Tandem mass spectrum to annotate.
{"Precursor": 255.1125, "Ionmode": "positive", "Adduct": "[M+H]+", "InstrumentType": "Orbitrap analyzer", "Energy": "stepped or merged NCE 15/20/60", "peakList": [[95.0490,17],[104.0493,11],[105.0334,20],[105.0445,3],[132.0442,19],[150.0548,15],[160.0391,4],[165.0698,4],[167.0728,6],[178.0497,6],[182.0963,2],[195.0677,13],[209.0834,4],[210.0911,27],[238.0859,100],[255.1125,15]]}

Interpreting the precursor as [M+H]+ gives M = 255.1125 - 1.0073, i.e. 254.1052 Da.
The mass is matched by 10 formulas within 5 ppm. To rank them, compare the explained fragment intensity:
C15H14N2O2 -1.2 ppm, 98%
C6H16FN6O2P -1.6 ppm, 97%
C7H16ClFN6O -2.3 ppm, 66%
Tie-break: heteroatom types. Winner C15H14N2O2 (-1.2 ppm, RDBE 10); runner-up C6H16FN6O2P needs more element kinds.
Subformula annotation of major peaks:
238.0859 C15H12NO2+, loss of ammonia (H3N)
210.0911 C14H12NO+, loss of formamide (or NH3 + CO) (CH3NO)
195.0677 C13H9NO+, loss of C2H6NO
167.0728 C12H9N+, loss of C3H6NO2
132.0442 C8H6NO+, loss of C7H9NO
105.0334 C7H5O+, loss of C8H10N2O; benzoyl
104.0493 C7H6N+, loss of C8H9NO2
Identified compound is Nepafenac; C15H14N2O2; NC(=O)Cc1cccc(C(=O)c2ccccc2)c1N
